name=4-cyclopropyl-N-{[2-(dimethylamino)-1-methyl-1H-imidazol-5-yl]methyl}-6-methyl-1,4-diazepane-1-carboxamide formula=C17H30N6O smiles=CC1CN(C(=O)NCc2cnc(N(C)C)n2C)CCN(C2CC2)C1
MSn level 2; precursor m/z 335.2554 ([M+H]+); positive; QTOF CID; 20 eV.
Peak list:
HIGH: 138.103, 181.109, 335.256. MID: 126.103, 155.155.
Ion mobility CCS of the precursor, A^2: 184.4
